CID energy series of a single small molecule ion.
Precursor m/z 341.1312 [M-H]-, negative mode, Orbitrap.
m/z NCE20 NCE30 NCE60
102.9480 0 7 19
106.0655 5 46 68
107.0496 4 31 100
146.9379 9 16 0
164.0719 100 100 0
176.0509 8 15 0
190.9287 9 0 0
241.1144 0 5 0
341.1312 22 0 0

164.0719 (C9H10NO2-) is most intense at low collision energy but is overtaken by 107.0496 (C7H7O-) at high collision energy.
{"fragments": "164.0719 C9H10NO2-; 107.0496 C7H7O-; 106.0655 C7H8N-", "formula": "C19H19FN2O3", "smiles": "Cc1ccccc1OCC(=O)NC1CC(=O)N(c2ccc(F)cc2)C1"}
